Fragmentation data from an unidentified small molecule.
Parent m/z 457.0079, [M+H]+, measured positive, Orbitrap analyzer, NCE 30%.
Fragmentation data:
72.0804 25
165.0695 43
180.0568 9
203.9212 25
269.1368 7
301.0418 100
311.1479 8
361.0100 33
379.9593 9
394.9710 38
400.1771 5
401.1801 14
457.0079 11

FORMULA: C17H15BrClFN4O3
NAME: Selumetinib
SMILES: Cn1cnc2c(F)c(Nc3ccc(Br)cc3Cl)c(C(=O)NOCCO)cc21
